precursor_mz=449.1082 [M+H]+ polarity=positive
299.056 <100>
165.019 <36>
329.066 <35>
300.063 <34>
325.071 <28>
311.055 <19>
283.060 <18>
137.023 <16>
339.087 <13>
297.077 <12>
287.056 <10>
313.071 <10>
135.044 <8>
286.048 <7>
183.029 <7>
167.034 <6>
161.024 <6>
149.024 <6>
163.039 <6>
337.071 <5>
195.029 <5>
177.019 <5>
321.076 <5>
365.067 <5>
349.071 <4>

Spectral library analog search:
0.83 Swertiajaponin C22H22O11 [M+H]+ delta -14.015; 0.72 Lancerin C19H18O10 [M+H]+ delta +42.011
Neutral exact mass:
448.1006
Which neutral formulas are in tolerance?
C21H20O11 (+0.8 ppm), C13H24ClF2N6O3PS (-3.5 ppm), C15H21F5N4O2S2 (-3.8 ppm), C15H22ClFN8OS2 (-4.8 ppm); 176 CHNOPSFCl formulas within 5 ppm
So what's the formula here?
C21H20O11
What's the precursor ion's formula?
C21H21O11+
Assigned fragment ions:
329.066 C17H13O7+, 325.071 C18H13O6+, 311.055 C17H11O6+, 300.063 C16H12O6+, 299.056 C16H11O6+
Which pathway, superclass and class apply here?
Shikimates and Phenylpropanoids; Flavonoids; Flavones
Groups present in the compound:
phenol, alcohol, benzene ring
Structure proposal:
O=c1cc(-c2ccc(O)c(O)c2)oc2c(C3OC(CO)C(O)C(O)C3O)c(O)cc(O)c12
Q: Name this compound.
Orientin
Natural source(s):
Passiflora incarnata, Vitex polygama and others
Which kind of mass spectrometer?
Orbitrap ID-X
Collision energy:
NCE 60
